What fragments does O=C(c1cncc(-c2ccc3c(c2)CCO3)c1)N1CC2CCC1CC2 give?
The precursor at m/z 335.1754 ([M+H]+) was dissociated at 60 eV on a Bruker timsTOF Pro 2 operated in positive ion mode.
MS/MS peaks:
128.063=420|143.086=185|152.063=177|153.070=274|159.069=262|170.063=254|171.081=627|183.069=300|196.077=267|197.084=311|198.092=1000|226.087=837
CCS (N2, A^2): 191.7
